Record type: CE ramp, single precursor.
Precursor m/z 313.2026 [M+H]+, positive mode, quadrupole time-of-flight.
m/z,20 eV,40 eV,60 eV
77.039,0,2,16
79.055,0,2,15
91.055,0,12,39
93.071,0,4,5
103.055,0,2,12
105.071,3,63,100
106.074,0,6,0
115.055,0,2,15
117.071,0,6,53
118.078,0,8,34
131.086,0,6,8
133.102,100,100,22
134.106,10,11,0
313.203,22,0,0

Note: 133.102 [C10H13+] is the top peak at low CE, replaced by 105.071 [C8H9+] once the energy is high.
FRAGMENTS: 133.102 C10H13+, 118.078 C9H10+, 117.071 C9H9+, 115.055 C9H7+, 105.071 C8H9+, 103.055 C8H7+, 91.055 C7H7+, 79.055 C6H7+
FORMULA: C18H24N4O
SMILES: c1(C(=O)N2CCN(Cc3ccc(C(C)C)cc3)CC2)cn[nH]c1
